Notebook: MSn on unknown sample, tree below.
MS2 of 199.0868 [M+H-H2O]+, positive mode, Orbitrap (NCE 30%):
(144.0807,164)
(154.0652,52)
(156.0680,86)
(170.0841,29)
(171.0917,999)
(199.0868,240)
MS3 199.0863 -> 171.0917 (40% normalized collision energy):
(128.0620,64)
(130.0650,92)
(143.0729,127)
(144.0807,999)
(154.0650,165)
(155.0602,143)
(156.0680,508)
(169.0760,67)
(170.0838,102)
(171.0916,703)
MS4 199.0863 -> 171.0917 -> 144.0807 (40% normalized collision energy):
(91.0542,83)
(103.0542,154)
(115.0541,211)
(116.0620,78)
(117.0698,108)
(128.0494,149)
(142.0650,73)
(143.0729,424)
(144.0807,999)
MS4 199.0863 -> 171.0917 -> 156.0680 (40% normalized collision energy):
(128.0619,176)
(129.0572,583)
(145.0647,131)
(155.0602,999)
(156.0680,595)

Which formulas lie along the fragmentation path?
C12H11N2O+ -(CO)-> C11H11N2+ -(CHN)-> C10H10N+
C12H11N2O+ -(CO)-> C11H11N2+ -(CH3)-> C10H8N2+
1. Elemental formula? C12H12N2O2
2. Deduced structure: Cn1nc(C2CC2C(=O)O)c2ccccc21
